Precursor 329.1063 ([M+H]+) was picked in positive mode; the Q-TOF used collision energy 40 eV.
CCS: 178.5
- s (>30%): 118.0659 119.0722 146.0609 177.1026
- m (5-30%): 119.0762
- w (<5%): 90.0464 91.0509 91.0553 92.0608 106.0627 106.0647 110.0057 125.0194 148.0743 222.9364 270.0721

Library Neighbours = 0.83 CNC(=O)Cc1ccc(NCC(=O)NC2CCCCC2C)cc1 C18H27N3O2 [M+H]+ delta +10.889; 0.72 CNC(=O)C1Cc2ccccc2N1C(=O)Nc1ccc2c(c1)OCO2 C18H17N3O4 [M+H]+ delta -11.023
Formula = C16H16N4O2S
Fragments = 177.1026 C10H13N2O+, 146.0609 C9H8NO+, 119.0722 C8H9N+, 118.0659 C8H8N+, 90.0464 C7H6+
Rdbe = 11
Smiles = C(=O)(Cc1ccc(NCc2nc(-c3cccs3)no2)cc1)NC
